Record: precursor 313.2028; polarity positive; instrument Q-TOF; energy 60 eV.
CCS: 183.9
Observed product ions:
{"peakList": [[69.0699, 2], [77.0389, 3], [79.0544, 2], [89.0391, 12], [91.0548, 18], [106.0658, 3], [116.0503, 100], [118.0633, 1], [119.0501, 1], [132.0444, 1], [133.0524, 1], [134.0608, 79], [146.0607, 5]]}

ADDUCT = [M+H]+
FORMULA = C18H24N4O
SMILES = CC(C)CC1(CNC(=O)c2ccccc2Cn2cncn2)CC1
